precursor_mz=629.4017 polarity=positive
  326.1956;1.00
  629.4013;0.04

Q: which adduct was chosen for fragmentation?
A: [2M+Na]+
Q: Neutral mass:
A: 303.2059
Q: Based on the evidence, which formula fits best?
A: C16H25N5O
Q: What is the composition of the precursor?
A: C32H50N10NaO2+
Q: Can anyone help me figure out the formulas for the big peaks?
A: 326.1956 C16H25N5NaO+
Q: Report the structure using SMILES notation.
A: O=C(Nc1cc2n(n1)CCNC2)C1NCCC2CCCCC21
Q: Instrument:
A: Bruker timsTOF Pro 2
Q: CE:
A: 20/40/60 eV combined
Q: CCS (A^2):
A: 257.9
